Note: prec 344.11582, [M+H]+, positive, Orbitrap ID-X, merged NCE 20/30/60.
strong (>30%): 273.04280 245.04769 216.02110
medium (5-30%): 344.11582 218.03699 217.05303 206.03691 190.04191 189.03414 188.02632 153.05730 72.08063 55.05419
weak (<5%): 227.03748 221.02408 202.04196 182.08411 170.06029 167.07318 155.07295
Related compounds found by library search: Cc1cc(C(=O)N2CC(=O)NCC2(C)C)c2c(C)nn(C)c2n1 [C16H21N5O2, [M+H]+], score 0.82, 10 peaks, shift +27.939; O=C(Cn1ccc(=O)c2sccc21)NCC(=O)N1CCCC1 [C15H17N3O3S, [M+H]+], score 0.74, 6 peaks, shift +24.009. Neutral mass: 343.1088. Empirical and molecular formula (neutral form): C18H18ClN3O2. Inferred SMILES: O=C(CNC(=O)c1cncc(-c2ccc(Cl)cc2)c1)NCC1CC1. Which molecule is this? 2-{[5-(4-chlorophenyl)pyridin-3-yl]formamido}-N-(cyclopropylmethyl)acetamide.
